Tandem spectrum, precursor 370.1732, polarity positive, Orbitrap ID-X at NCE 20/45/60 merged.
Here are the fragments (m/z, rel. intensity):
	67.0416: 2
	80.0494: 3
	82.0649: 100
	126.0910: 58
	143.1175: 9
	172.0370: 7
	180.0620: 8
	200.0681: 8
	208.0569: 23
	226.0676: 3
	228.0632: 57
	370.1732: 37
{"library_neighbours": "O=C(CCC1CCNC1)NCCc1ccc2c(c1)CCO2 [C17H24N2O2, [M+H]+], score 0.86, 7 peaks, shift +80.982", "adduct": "[M+H]+", "candidate_formulas": "C16H27N5OS2 (+0.6 ppm), C18H22F3N3O2 (-1.3 ppm), C15H23N5O6 (+3.0 ppm), C13H25F6N3S (-3.8 ppm), C14H32N3O2PS2 (-3.9 ppm); 33 CHNOPSFCl formulas within 5 ppm", "formula": "C18H22F3N3O2", "fragments": "228.0632 C11H9F3NO+; 208.0569 C11H8F2NO+; 143.1175 C7H15N2O+; 126.0910 C7H12NO+; 82.0649 C5H8N+", "groups": "amide, lactam, secondary amine, benzene ring, pyrrolidine, trifluoromethyl", "smiles": "N(C(=O)CCC1CCNC1)C1CC(=O)N(c2cccc(C(F)(F)F)c2)C1"}
